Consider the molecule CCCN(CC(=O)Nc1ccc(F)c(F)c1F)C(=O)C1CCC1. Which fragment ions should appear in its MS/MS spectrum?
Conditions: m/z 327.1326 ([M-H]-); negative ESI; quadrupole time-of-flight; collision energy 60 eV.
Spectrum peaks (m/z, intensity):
- Intense (>30%): 154.0109 [C7H2F2NO-]
- Moderate (5-30%): 235.0321 [C11H5F2N2O2-]; 167.0194 [C8H3F2NO-]; 146.0228 [C6H3F3N-]; 143.0189; 134.0050 [C7HFNO-]; 126.0157 [C6H2F2N-]; 113.9983; 106.0102 [C6HFN-]; 86.0035
- Faint (<5%): 181.0200; 140.1087 [C8H14NO-]; 126.9997; 112.0763 [C6H10NO-]; 86.0070
CCS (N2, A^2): 176.2
